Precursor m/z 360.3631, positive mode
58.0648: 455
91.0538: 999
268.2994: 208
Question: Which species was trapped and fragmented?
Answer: [M]+
Question: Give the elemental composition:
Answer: C25H46N+
Question: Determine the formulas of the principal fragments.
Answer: 268.2994 C18H38N+; 91.0538 C7H7+; 58.0648 C3H8N+
Question: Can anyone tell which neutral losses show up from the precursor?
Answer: C7H8 (toluene) to 268.2994
Question: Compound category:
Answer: Phenylmethylamines
Question: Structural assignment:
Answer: CCCCCCCCCCCCCCCC[N+](C)(C)Cc1ccccc1
Question: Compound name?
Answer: Cetalkonium
Question: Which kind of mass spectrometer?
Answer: Orbitrap ID-X
Question: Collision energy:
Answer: NCE 45
